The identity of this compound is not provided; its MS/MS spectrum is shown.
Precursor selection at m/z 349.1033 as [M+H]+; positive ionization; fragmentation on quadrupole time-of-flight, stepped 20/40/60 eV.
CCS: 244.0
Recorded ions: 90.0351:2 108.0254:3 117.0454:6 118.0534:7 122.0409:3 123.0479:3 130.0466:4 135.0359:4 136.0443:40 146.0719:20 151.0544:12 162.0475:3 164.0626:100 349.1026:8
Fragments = 130.0466 C6H6F2N+
Formula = C15H11F3N6O
Smiles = O=C(CNc1cc(-n2cnnn2)ccc1F)Nc1cc(F)ccc1F
